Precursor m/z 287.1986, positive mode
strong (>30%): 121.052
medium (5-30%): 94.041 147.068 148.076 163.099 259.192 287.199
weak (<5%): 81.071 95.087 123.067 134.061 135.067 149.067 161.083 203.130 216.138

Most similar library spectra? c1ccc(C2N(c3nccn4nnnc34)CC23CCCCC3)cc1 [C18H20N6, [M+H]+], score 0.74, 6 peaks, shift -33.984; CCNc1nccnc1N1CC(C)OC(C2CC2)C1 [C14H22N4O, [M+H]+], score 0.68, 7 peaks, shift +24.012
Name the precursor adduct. [M+H]+
Possible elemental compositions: C12H23FN6O (-1.4 ppm), C15H22N6 (+2.5 ppm), C19H26O2 (-6.8 ppm), C12H26N6S (-9.2 ppm); 9 CHNOPSFCl formulas within 10 ppm
Molecular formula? C15H22N6
MS2 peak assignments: 95.087 C7H11+
What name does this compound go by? 1-(propan-2-yl)-2-{[1,2,3,4]tetrazolo[1,5-a]pyrazin-8-yl}-2-azaspiro[3.5]nonane
SMILES: CC(C)C1N(c2nccn3nnnc23)CC12CCCCC2
Which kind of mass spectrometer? Bruker timsTOF Pro 2
Collision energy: 20/40/60 eV combined
Collision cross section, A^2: 169.8
